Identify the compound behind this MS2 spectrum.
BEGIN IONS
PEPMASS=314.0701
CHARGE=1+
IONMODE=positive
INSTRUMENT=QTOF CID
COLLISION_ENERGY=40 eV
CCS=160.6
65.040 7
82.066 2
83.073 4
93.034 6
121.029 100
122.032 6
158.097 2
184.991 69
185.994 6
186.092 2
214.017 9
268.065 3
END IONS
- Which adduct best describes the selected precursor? [M+H]+
- From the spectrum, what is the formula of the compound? C13H15NO6S
- Name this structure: 1-(1,3-dioxaindane-4-sulfonyl)piperidine-3-carboxylic acid
- Suggested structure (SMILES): O=C(O)C1CCCN(S(=O)(=O)c2cccc3c2OCO3)C1
